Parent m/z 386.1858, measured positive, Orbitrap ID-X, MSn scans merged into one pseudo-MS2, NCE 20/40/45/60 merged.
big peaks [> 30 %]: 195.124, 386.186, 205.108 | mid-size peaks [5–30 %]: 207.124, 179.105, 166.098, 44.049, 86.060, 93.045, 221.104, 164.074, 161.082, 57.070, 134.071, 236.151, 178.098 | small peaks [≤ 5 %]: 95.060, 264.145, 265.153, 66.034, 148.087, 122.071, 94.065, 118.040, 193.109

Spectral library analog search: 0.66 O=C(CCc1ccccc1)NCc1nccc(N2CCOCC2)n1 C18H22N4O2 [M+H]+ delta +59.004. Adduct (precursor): [M+H]+. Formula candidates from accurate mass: C16H27N5O4S (+0.4 ppm), C15H29ClFN3O5 (+1.4 ppm), C15H31NO8S (+3.9 ppm), C18H28ClN3O4 (+4.4 ppm); 40 CHNOPSFCl formulas within 5 ppm. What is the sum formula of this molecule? C16H27N5O4S. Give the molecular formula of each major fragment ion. 207.124 C10H15N4O+; 205.108 C10H13N4O+; 195.124 C9H15N4O+. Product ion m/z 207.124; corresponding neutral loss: C6H13NO3S. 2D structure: CCCCS(=O)(=O)N(C)CC(=O)NCc1nccc(N2CCOCC2)n1.
